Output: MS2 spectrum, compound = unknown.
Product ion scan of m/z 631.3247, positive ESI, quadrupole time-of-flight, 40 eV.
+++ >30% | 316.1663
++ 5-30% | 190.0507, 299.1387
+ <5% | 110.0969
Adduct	[2M+H]+
Formula	C17H21N3O3
Smiles	NC1CN(C(=O)c2ccc3c(c2)C(=O)NCCO3)CC12CCC2
